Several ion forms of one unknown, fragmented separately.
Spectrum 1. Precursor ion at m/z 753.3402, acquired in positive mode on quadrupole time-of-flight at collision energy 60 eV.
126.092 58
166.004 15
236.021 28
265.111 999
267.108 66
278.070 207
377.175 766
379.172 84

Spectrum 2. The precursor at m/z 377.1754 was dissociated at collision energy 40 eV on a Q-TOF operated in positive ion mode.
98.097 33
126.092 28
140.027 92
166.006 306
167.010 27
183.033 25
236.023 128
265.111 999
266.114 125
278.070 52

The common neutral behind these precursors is 376.1665 from 753.3402 as [2M+H]+, 376.1681 from 377.1754 as [M+H]+.
Formula	C19H25ClN4O2
Fragments	from the [2M+H]+ precursor, 278.070 C13H13ClN3O2+; 265.111 C14H18ClN2O+; 126.092 C7H12NO+
Smiles	CC(C)c1noc(CNc2ccc(C(=O)N3CCCCC3C)c(Cl)c2)n1
